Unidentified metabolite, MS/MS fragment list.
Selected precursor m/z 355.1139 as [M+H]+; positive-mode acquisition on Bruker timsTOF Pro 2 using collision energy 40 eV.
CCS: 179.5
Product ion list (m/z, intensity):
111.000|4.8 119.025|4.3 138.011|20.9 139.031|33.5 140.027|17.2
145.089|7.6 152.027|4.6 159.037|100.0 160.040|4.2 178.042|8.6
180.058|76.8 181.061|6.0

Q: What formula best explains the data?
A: C16H17ClF2N4O
Q: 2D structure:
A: O=C(NC1CCN(c2ccc(Cl)cc2)C1)c1ccnn1CC(F)F
